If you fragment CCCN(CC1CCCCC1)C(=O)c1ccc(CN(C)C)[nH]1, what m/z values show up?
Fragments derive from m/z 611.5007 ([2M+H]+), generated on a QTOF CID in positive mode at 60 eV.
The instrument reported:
80.049	32	C5H6N+
105.045	51	C6H5N2+
147.092	54	C9H11N2+
154.160	113	C10H20N+
165.103	503	C9H13N2O+
219.149	24	C13H19N2O+
261.197	999	C16H25N2O+
